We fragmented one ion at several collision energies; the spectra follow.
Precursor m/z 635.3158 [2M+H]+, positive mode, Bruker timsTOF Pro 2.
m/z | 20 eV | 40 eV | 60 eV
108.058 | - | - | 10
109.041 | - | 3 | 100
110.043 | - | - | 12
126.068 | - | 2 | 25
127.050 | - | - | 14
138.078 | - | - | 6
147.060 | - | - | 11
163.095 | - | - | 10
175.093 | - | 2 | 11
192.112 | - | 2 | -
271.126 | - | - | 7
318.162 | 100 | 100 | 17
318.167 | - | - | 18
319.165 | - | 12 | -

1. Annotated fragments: 147.060 C10H8F+
2. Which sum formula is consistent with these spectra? C17H20FN3O2
3. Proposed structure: Cn1cnc(C(=O)NCC2(c3ccc(F)cc3)CCOCC2)c1
